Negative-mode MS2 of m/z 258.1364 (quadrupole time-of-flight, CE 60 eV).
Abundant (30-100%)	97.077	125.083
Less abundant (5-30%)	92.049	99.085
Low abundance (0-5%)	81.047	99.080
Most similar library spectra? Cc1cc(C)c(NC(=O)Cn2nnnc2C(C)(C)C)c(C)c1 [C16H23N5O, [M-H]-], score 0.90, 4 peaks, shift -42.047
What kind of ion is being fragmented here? [M-H]-
Mass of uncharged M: 259.1433
What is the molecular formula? C13H17N5O
What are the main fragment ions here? 125.083 C5H9N4-, 92.049 C6H6N-
Degrees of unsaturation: 8
Structural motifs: amide; benzene ring
Q: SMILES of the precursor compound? CC(C)(C)c1nnnn1CC(=O)Nc1ccccc1
Chemical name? 2-(5-tert-butyl-1H-1,2,3,4-tetrazol-1-yl)-N-phenylacetamide
